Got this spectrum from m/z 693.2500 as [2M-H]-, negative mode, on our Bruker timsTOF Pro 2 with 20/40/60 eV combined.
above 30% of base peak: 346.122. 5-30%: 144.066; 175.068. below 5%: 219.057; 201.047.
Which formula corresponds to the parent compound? C17H18FN3O4
Assign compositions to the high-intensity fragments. 175.068 C10H8FN2-, 144.066 C6H10NO3-
Structure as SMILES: O=C(O)CC1CN(C(=O)Cc2ccn(-c3ccc(F)cc3)n2)CCO1
